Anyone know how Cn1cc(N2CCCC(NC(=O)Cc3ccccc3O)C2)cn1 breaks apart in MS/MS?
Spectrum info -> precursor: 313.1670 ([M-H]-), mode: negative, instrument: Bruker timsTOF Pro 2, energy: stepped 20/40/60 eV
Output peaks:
DOMINANT (above 30% of base peak): 107.0508 [C7H7O-]; 133.0302 [C8H5O2-]; 313.1679 [C17H21N4O2-]. MINOR (below 5%): 106.0423 [C5H4N3-].
Collision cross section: 178.1
